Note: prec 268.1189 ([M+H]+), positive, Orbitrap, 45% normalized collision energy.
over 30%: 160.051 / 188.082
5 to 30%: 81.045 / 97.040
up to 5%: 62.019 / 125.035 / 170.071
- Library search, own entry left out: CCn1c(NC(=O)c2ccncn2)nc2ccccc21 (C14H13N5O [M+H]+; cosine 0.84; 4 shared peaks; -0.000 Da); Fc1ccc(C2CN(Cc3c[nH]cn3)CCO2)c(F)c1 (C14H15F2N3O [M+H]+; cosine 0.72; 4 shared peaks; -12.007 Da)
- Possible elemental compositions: C14H13N5O (-1.4 ppm), C6H15ClFN9 (-2.5 ppm), C13H17NO5 (+3.6 ppm), C11H19F2NO2S (+4.4 ppm); 8 CHNOPSFCl formulas within 5 ppm
- Assigned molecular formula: C14H13N5O
- What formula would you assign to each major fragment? 188.082 C10H10N3O+, 170.071 C10H8N3+, 160.051 C8H6N3O+, 81.045 C4H5N2+
- Does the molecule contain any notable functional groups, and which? amide; benzene ring; imidazole
- Tentative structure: n1c(NC(=O)c2cnccn2)n(CC)c2ccccc12
